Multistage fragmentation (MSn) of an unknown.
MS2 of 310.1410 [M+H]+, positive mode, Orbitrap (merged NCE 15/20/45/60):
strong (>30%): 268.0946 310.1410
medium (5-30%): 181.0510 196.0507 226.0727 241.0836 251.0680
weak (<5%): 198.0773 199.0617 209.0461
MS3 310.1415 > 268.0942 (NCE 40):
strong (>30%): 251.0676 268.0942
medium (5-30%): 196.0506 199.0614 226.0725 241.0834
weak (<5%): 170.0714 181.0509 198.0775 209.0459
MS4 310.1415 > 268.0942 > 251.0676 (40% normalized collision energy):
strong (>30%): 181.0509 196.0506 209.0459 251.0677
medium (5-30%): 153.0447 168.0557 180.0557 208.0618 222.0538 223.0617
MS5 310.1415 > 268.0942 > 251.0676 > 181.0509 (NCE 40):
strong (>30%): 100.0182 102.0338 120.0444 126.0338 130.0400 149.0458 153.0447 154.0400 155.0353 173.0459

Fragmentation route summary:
C15H16N7O+ -(C3H6)-> C12H10N7O+ -(H3N)-> C12H7N6O+
Top-ranked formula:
C15H15N7O
To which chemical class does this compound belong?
Benzoxazoles
Resolved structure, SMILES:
CC(C)n1nc(-c2ccc3oc(N)nc3c2)c2c(N)ncnc21
Name:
Sapanisertib
